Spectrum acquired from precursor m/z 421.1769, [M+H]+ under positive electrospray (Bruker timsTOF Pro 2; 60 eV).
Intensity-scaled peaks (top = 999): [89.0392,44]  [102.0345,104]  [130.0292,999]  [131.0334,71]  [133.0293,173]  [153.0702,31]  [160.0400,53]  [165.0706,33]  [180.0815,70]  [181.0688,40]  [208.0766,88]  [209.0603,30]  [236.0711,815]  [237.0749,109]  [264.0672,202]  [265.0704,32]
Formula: C24H24N2O5
Smiles: CCOC(=O)C1CCCN(C(=O)c2cccc(CN3C(=O)c4ccccc4C3=O)c2)C1
